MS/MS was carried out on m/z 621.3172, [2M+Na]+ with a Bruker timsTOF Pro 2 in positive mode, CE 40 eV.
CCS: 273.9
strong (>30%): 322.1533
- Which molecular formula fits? C17H21N3O2
- What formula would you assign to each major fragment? 322.1533 C17H21N3NaO2+
